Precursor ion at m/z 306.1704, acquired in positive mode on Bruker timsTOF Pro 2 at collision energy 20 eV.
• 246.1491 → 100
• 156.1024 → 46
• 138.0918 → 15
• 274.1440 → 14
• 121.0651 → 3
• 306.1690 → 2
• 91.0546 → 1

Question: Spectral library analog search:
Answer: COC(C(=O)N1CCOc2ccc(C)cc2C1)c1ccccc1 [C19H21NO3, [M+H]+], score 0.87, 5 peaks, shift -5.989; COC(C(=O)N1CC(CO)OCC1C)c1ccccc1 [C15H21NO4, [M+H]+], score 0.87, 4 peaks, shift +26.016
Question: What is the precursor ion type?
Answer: [M+H]+
Question: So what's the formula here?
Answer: C17H23NO4
Question: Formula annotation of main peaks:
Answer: 246.1491 C15H20NO2+, 156.1024 C8H14NO2+, 138.0918 C8H12NO+
Question: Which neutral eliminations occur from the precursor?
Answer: C2H4O2 (acetic acid) to 246.1491
Question: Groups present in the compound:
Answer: carboxylic acid, amide, methoxy, benzene ring, piperidine
Question: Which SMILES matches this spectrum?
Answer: C(CC1CCCCN1C(=O)C(OC)c1ccccc1)C(=O)O
Question: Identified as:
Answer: 3-{1-[(2R)-2-methoxy-2-phenylacetyl]piperidin-2-yl}propanoic acid
